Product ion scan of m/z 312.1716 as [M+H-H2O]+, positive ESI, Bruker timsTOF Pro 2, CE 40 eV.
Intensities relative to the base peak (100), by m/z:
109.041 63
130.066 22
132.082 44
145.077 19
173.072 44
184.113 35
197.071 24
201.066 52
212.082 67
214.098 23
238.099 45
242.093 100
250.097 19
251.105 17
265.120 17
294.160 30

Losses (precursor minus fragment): H2O (water) to 294.160. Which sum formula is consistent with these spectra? C18H23N3O3. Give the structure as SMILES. Cc1cc(C(=O)NC(C(=O)O)C(C)C)c(C)n1Cc1ccncc1.
